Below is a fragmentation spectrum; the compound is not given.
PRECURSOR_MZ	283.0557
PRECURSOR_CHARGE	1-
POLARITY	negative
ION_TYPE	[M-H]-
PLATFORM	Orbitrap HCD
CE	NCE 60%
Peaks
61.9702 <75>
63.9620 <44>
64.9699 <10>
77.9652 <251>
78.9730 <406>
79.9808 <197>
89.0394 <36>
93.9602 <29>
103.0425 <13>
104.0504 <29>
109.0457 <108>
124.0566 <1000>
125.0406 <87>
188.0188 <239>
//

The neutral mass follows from [M-H]- as 283.0557 + 1.0073 = 284.0630 Da.
Considering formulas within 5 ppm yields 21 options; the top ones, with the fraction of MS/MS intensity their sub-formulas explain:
C12H13FN2O3S -0.4 ppm, 100%
C10H7F3N6O -1.3 ppm, 60%
C7H14ClFN6OS +2.6 ppm, 63%
C9H14F2N2O4S -4.4 ppm, 100%
While C12H13FN2O3S and C9H14F2N2O4S explain an equal share of the peaks, the assignment goes to C12H13FN2O3S (-0.4 ppm, RDBE 7).
Fragment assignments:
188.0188 C7H7FNO2S-, loss of C5H5NO
109.0457 C7H6F-, loss of C5H6N2O3S
89.0394 C7H5-, loss of C5H7FN2O3S
79.9808 H2NO2S-, loss of C12H10FNO
78.9730 HNO2S-, loss of C12H11FNO
77.9652 NO2S-, loss of C12H12FNO
63.9620 O2S-, loss of C12H12FN2O
61.9702 NOS-, loss of C12H12FNO2
Taken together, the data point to Cc1c(F)cccc1S(=O)(=O)NCCc1cnoc1 (C12H13FN2O3S).
